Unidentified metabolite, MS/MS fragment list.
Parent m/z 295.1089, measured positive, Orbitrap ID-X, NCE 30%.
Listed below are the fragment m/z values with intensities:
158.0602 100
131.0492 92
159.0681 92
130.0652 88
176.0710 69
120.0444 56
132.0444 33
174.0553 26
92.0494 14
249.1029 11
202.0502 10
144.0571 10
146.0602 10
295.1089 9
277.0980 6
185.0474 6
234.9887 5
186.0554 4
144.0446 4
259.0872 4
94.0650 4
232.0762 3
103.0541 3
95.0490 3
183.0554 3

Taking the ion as [M+H]+, the neutral mass is 295.1089 - 1.0073 = 294.1016 Da.
5 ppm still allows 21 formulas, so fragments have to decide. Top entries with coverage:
C14H15FN2O4 +0.1 ppm, 96%
C8H16FN6O3P +3.6 ppm, 94%
C17H14N2O3 +4.0 ppm, 99%
Fragments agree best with C17H14N2O3, which has 12 rings plus double bonds and a +4.0 ppm error.
Going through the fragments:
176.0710 C10H10NO2+, loss of C7H5NO
159.0681 C10H9NO+, loss of C7H6NO2
158.0602 C10H8NO+, loss of C7H7NO2
131.0492 C9H7O+, loss of C8H8N2O2
130.0652 C9H8N+, loss of C8H7NO3
Pretty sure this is PHCCC, C17H14N2O3, SMILES ON=C1c2ccccc2OC2(C(=O)Nc3ccccc3)CC12.
